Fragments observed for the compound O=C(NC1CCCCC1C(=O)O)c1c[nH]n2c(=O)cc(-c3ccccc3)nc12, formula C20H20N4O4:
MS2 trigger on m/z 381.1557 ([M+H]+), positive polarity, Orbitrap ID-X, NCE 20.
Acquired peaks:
109.0647 112 C7H9O+
144.1019 277 C7H14NO2+
237.0773 48 C13H9N4O+
238.0629 20
255.0878 57 C13H11N4O2+
256.0718 999
363.1450 205 C20H19N4O3+
381.1557 237 C20H21N4O4+
